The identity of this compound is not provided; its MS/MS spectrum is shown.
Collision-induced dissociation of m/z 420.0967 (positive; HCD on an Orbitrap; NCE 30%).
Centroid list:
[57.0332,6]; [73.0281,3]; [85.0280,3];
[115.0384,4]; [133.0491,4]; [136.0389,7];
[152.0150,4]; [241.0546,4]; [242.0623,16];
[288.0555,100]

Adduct [M+H]+ -> M = 420.0967 - 1.0073 = 419.0894 Da
Taking C17H17N5O6S from the 116 candidates at 5 ppm (-1.3 ppm error, RDBE 12).
Identify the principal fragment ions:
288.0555 C12H10N5O2S+, loss of an anhydropentose (C5H8O4)
136.0389 C7H6NO2+, loss of C10H12N4O4S
133.0491 C5H9O4+, loss of C12H9N5O2S
115.0384 C5H7O3+, loss of C12H11N5O3S
57.0332 C3H5O+, loss of C14H13N5O5S
Substructures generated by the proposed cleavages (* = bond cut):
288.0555 *n1cnc2c(SCc3ccc([N+](=O)[O-])cc3)ncnc21
136.0389 *Cc1ccc([N+](=O)[O-])cc1
133.0491 *C1OC(CO)C(O)C1O
It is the C17H17N5O6S compound drawn as O=[N+]([O-])c1ccc(CSc2ncnc3c2ncn3C2OC(CO)C(O)C2O)cc1.
Likely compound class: Nucleosides, nucleotides, and analogues / Purine nucleosides
